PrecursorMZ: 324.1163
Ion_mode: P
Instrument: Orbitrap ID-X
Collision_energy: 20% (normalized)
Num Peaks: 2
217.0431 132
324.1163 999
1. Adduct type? [M+H]+
2. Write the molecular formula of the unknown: C18H17N3OS
3. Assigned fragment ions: 217.0431 C11H9N2OS+
4. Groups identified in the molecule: urea, benzene ring, pyridine, thiophene
5. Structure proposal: Cc1cccc(NC(=O)NCc2cncc(-c3ccsc3)c2)c1
